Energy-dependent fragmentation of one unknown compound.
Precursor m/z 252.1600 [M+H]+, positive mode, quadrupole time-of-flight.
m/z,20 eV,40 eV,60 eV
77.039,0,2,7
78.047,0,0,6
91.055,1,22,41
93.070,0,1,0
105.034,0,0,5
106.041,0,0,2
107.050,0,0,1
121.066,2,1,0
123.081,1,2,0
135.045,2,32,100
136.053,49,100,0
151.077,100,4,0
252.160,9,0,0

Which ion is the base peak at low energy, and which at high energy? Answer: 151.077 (C9H11O2+) and 135.045 (C8H7O2+), respectively.
Which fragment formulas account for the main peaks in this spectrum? 151.077 C9H11O2+, 136.053 C8H8O2+, 135.045 C8H7O2+, 91.055 C7H7+
What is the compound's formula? C14H21NO3
Structure, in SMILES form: COc1cccc(CNC2CCCOC2)c1OC
